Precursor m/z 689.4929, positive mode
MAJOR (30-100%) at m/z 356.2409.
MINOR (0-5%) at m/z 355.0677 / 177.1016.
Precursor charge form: [2M+Na]+. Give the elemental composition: C18H31N5O. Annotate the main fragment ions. 356.2409 C18H31N5NaO+. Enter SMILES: CCC1(C)CCC(NC(=O)N2CC(N)C(c3cn(C)cn3)C2)CC1. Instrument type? Bruker timsTOF Pro 2. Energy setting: 40 eV. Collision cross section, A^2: 272.2.
